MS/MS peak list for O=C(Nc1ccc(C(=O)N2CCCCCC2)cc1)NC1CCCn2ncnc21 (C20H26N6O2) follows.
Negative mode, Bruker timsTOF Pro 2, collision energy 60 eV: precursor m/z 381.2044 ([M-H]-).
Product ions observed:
92.052 <394> = C6H6N- | 117.046 <53> = C7H5N2- | 119.038 <57> = C5H3N4- | 189.103 <69> = C11H13N2O- | 217.135 <1000> = C13H17N2O-
